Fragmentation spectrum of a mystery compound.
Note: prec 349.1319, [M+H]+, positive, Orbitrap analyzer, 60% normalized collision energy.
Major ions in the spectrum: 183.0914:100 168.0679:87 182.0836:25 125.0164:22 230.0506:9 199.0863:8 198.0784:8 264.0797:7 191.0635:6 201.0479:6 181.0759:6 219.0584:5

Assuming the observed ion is [M+H]+, M is 349.1319 - 1.0073 = 348.1246 Da.
44 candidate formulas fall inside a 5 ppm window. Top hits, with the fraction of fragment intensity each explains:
C10H21N8O2PS +0.1 ppm, 100%
C16H20N4O3S -2.8 ppm, 100%
C14H14F2N8O -3.6 ppm, 83%
Tie-break: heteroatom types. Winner C16H20N4O3S (-2.8 ppm, RDBE 9); runner-up C10H21N8O2PS needs more element kinds.
Candidate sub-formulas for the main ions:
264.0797 C12H14N3O2S+, loss of C4H7NO
230.0506 C12H10N2OS+, loss of C4H11N2O2
219.0584 C11H11N2OS+, loss of C5H10N2O2
201.0479 C11H9N2S+, loss of C5H12N2O3
191.0635 C10H11N2S+, loss of C6H10N2O3
183.0914 C12H11N2+, loss of C4H10N2O3S
181.0759 C12H9N2+, loss of C4H12N2O3S
Product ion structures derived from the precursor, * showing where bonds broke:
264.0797 *NS(=O)(=O)c1cnccc1Nc1cccc(C)c1
183.0914 *c1cnccc1Nc1cccc(C)c1
181.0759 *c1cnccc1Nc1cccc(C)c1
Identification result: Torasemide (C16H20N4O3S) with SMILES Cc1cccc(Nc2ccncc2S(=O)(=O)NC(=O)NC(C)C)c1.
Compound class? Organoheterocyclic compounds > Pyridines and derivatives > Pyridinesulfonamides
